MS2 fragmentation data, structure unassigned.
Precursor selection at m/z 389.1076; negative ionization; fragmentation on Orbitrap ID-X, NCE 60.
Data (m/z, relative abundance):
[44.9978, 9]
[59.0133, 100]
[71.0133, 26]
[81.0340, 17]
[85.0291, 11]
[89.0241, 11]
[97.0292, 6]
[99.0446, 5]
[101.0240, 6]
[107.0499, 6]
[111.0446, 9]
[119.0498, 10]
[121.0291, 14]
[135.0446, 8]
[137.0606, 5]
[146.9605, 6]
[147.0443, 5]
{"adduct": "[M-H]-", "formula": "C16H22O11", "class": "Prenol lipids / Terpene glycosides", "name": "Deacetylasperulosidic acid", "smiles": "O=C(O)C1=COC(OC2OC(CO)C(O)C(O)C2O)C2C(CO)=CC(O)C12"}
